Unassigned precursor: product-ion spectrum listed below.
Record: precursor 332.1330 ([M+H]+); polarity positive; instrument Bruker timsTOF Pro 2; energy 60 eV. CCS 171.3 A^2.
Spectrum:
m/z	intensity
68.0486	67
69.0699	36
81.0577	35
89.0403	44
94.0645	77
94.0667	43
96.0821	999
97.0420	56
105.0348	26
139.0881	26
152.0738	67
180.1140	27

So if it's [M+H]+, the molecule itself is 332.1330 - 1.0073 = 331.1257 Da.
Exam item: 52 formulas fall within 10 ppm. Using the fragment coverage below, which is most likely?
C13H16F3N5O2 +0.3 ppm, 100%
C11H21N7OS2 +2.5 ppm, 100%
C10H17F4N5O3 -3.1 ppm, 100%
Equal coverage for C13H16F3N5O2 and C11H21N7OS2 in the MS/MS; the formula we report is C13H16F3N5O2 (+0.3 ppm, RDBE 7).
How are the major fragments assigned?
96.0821 C6H10N+, loss of C7H7F3N4O2
94.0645 C6H8N+, loss of C7H9F3N4O2
69.0699 C5H9+, loss of C8H8F3N5O2
68.0486 C4H6N+, loss of C9H11F3N4O2
Interpreted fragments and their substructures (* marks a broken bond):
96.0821 *CN1CCCCC1*
94.0645 *CN1CCCCC1*
Taken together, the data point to Cc1nc(CN2CCCCC2c2nnc(CC(F)(F)F)o2)no1 (C13H16F3N5O2).
